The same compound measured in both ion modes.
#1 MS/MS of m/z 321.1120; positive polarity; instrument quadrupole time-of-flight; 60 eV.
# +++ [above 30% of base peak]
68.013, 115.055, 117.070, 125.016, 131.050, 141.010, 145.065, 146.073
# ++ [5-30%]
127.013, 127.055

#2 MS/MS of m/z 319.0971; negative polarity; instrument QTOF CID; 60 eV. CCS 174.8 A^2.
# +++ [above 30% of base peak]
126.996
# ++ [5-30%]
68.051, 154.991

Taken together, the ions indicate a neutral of 320.1047 from 321.1120 as [M+H]+; 320.1044 from 319.0971 as [M-H]-.
Question: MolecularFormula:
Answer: C15H17ClN4O2
Question: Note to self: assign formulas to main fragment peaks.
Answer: from the [M-H]- precursor, 126.996 C6H4ClO-, 68.051 C4H6N-
Question: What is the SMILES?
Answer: CCn1nncc1C(=O)NC1CCCOc2c(Cl)cccc21
Question: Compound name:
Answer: N-(9-chloro-2,3,4,5-tetrahydro-1-benzoxepin-5-yl)-1-ethyl-1H-1,2,3-triazole-5-carboxamide
